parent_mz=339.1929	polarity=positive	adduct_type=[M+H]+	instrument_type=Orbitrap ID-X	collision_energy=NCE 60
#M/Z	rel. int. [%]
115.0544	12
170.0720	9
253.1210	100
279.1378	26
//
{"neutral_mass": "338.1855", "precursor_ion": "C18H23N6O+", "formula": "C18H22N6O", "rdbe": "11", "groups": "methoxy; benzene ring; piperidine; pyrazole", "smiles": "COC1CCN(c2nnc(-c3cc(-c4ccccc4)n[nH]3)n2C)CC1"}
